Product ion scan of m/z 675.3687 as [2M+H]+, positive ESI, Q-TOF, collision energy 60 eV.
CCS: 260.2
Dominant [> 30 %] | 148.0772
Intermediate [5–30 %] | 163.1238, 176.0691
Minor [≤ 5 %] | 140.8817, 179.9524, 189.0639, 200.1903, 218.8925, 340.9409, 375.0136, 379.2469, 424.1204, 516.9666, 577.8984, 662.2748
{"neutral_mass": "337.1790", "formula": "C20H23N3O2", "fragments": "176.0691 C10H10NO2+; 163.1238 C10H15N2+; 148.0772 C9H10NO+", "smiles": "O=C(C1NCCOc2ccccc21)N1CCC(c2ccncc2)CC1", "name": "5-[4-(pyridin-4-yl)piperidine-1-carbonyl]-2,3,4,5-tetrahydro-1,4-benzoxazepine"}
